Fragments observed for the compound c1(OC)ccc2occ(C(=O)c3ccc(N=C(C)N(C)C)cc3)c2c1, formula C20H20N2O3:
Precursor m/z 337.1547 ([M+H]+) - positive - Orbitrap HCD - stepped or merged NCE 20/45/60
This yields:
ProductMz	height
337.154	1000
292.097	804
251.070	232
208.052	215
180.057	133
165.070	123
236.047	107
195.081	103
152.062	102
193.065	93
223.076	63
103.018	60
277.074	44
221.060	36
192.057	29
175.039	28
283.060	25
